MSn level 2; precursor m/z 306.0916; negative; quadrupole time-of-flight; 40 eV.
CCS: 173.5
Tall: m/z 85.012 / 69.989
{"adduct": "[M-H]-", "candidate_formulas": "C14H17N3O3S (-0.6 ppm), C12H19FNO5P (+1.3 ppm), C13H22ClNO3S (-6.6 ppm), C11H16ClF2N5O (-7.4 ppm); 46 CHNOPSFCl formulas within 10 ppm", "formula": "C14H17N3O3S", "smiles": "CCc1nnsc1C(=O)NCc1cccc(OC)c1OC"}
